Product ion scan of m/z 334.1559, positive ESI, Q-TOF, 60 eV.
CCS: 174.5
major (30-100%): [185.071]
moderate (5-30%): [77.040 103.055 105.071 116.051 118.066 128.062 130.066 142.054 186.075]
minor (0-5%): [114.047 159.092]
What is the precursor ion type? [M+H]+. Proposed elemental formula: C20H19N3O2. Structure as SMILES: Cn1ncc(C(=O)NC2c3ccccc3CC2O)c1-c1ccccc1. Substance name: N-[(1R,2S)-2-hydroxy-2,3-dihydro-1H-inden-1-yl]-1-methyl-5-phenyl-1H-pyrazole-4-carboxamide.
